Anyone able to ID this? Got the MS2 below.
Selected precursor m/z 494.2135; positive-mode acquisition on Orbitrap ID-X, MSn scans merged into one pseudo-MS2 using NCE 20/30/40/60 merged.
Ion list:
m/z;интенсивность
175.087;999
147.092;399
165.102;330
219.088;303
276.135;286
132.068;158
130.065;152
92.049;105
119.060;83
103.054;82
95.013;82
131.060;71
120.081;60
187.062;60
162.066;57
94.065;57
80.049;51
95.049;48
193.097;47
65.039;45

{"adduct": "[M+H]+", "formula": "C24H27N7O5", "name": "FGFR4-IN-1", "smiles": "COCCNc1cc(NC(=O)N2CCCc3cc(CN4CCOCC4=O)c(C=O)nc32)ncc1C#N"}
